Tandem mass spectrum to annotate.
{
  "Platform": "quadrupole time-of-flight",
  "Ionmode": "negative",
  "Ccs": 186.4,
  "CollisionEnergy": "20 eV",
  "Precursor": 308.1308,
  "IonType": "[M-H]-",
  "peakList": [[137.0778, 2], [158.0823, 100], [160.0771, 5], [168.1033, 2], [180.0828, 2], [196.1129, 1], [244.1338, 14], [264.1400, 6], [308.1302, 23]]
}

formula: C16H20FNO4
smiles: CC(C(=O)N(CC(=O)O)C1CCOCC1)c1ccccc1F
